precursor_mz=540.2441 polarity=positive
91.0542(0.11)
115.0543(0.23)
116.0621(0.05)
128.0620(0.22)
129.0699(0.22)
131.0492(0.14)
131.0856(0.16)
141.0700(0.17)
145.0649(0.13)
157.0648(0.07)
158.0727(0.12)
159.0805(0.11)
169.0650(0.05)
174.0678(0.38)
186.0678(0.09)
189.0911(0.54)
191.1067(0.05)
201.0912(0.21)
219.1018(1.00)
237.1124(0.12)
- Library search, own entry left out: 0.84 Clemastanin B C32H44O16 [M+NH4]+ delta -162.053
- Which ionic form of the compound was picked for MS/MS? [M+NH4]+
- Give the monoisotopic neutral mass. 522.2101
- Candidate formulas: C26H34O11 (+0.3 ppm), C28H31FN4O3S (+0.4 ppm), C26H31ClN8S (+4.2 ppm); 197 CHNOPSFCl formulas within 5 ppm
- Molecular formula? C26H34O11
- Give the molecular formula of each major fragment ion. 219.1018 C13H15O3+, 189.0911 C12H13O2+, 174.0678 C11H10O2+, 128.0620 C10H8+, 115.0543 C9H7+
- Is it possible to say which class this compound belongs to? Lignans, neolignans and related compounds / Lignan glycosides
- Structural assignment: COc1cc(C2c3cc(O)c(OC)cc3CC(COC3OC(CO)C(O)C(O)C3O)C2CO)ccc1O
- Instrument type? Orbitrap ID-X, MSn scans merged into one pseudo-MS2
- Which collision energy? stepped or merged NCE 15/20/40/60
